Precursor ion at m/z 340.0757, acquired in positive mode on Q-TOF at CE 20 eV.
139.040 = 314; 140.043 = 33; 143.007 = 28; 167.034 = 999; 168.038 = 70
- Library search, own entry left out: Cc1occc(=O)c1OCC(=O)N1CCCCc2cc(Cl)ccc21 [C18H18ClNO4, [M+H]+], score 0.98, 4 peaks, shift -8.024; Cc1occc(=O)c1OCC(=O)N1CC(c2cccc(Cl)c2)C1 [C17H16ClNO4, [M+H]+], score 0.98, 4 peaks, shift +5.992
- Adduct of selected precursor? [M+H]+
- Neutral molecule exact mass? 339.0674
- Possible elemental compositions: C16H15ClFNO4 (+3.1 ppm), C11H16Cl2FN5O2 (+5.6 ppm), C19H14ClNO3 (+6.5 ppm); 94 CHNOPSFCl formulas within 10 ppm
- What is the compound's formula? C16H15ClFNO4
- Identify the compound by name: N-[(3-chloro-4-fluorophenyl)methyl]-N-methyl-2-[(2-methyl-4-oxo-4H-pyran-3-yl)oxy]acetamide
- Predicted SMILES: Cc1occc(=O)c1OCC(=O)N(C)Cc1ccc(F)c(Cl)c1
